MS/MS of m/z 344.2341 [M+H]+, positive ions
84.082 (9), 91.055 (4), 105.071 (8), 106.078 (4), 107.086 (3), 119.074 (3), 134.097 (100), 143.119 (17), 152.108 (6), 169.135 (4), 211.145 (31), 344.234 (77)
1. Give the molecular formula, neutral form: C20H29N3O2
2. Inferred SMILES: Cc1cc(C)cc(NCCC(=O)NC2CCN(C(=O)C3CC3)CC2)c1
3. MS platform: Bruker timsTOF Pro 2
4. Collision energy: 20/40/60 eV combined
5. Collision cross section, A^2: 186.8
